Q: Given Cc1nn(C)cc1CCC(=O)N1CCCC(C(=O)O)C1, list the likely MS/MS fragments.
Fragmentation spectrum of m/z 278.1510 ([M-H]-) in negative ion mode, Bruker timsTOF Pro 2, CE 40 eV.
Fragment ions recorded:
strong (>30%): 128.072 166.099
medium (5-30%): 234.162
